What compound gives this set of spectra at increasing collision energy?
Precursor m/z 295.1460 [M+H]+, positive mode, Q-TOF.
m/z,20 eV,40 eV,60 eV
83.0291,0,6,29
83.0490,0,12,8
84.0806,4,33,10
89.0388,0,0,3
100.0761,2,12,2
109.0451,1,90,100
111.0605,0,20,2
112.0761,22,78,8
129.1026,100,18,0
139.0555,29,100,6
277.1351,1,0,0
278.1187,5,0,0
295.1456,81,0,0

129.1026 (C6H13N2O+) dominates at low energy and 109.0451 (C7H6F+) at high energy.
Formula: C15H19FN2O3
Smiles: C1C(C(N)=O)C(C)CN1C(=O)Cc1cc(F)ccc1OC
